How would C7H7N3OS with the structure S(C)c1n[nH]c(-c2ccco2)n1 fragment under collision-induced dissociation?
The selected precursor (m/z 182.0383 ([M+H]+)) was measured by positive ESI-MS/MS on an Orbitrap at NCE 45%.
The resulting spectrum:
Peak m/z:
43.029 46.995 62.005 67.041 73.993 74.005 81.044 88.009 89.016 94.028 107.047 108.031 109.039 127.032 135.042 139.020 154.043 167.015 182.038
Abundance:
11 6 12 13 4 10 9 3 21 100 4 3 4 3 3 4 5 29 11
assignment:
- [CH3S+] - - - - - - - - [C5H5N3+] - - - [C6H5N3O+] [C5H5N3S+] [C6H8N3S+] [C6H5N3OS+] [C7H8N3OS+]
